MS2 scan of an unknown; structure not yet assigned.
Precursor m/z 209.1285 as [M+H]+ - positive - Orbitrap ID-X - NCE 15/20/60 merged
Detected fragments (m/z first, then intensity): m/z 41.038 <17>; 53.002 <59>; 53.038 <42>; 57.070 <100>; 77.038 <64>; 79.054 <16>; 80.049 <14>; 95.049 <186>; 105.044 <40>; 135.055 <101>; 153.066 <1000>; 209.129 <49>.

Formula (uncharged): C11H16N2O2
Translate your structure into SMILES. CC(C)(C)n1nc(C(=O)O)cc1C1CC1
